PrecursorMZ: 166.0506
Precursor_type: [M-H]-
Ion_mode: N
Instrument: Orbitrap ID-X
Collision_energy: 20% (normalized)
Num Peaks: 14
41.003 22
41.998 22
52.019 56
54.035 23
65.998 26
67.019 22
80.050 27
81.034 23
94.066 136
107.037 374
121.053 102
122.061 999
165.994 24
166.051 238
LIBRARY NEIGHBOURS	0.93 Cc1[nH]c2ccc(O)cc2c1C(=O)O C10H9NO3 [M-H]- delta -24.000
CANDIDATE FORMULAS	C6H11F2NS (-0.9 ppm), C8H9NO3 (-2.2 ppm)
FORMULA	C8H9NO3
RDBE	5
